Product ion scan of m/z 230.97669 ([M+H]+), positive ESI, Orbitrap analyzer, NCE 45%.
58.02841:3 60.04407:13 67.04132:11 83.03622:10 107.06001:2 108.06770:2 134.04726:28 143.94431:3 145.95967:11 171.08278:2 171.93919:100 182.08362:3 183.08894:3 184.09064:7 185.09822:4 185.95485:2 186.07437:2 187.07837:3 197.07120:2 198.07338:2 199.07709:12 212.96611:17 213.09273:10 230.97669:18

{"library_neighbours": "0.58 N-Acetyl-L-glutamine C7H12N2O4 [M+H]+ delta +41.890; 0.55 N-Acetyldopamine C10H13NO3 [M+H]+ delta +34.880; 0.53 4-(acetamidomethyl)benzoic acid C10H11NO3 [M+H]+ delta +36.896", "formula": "C7H7BrN2O2", "precursor_ion": "C7H8BrN2O2+", "fragments": "212.96611 C7H6BrN2O+, 171.93919 C5H3BrNO+, 145.95967 C4H5BrN+, 134.04726 C7H6N2O+, 67.04132 C4H5N+, 60.04407 C2H6NO+", "class": "Organic acids and derivatives > Carboxylic acids and derivatives", "smiles": "O=C1NCC(O)n2cc(Br)cc21", "name": "Mukanadin C"}
